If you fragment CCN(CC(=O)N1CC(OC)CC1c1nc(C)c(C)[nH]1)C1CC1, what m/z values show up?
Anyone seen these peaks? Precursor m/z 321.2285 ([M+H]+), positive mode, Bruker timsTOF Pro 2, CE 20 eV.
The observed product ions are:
│ mz │ int │ assignment │
│ 97.0765 │ 8.9 │ C5H9N2+ │
│ 98.0971 │ 43.9 │ C6H12N+ │
│ 126.0917 │ 55.6 │ C7H12NO+ │
│ 143.1185 │ 5.9 │ C7H15N2O+ │
│ 147.0927 │ 100.0 │ C9H11N2+ │
│ 149.1080 │ 4.4 │ C9H13N2+ │
│ 164.1196 │ 5.1 │ C9H14N3+ │
│ 190.0985 │ 4.7 │ C10H12N3O+ │
│ 196.1453 │ 29.8 │ C10H18N3O+ │
│ 204.1137 │ 5.4 │ C11H14N3O+ │
│ 204.1502 │ 3.6 │  │
│ 207.1497 │ 17.6 │ C12H19N2O+ │
│ 208.1454 │ 22.1 │ C11H18N3O+ │
│ 236.1399 │ 93.7 │ C12H18N3O2+ │
│ 289.2030 │ 16.3 │ C16H25N4O+ │
│ 303.2184 │ 8.2 │ C17H27N4O+ │
│ 321.2290 │ 63.9 │ C17H29N4O2+ │
